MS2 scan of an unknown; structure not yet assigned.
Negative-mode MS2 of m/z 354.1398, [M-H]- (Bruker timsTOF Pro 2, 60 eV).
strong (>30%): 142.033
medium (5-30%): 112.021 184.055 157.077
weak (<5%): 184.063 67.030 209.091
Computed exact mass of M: 355.1467
What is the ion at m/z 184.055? C7H10N3OS-
Deduce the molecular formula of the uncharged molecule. C18H21N5OS
Functional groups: aniline nitrogen; benzene ring; pyrazole
Annotated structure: C1COCCC1c1nsc(NCc2ccc(-n3cccn3)cc2C)n1
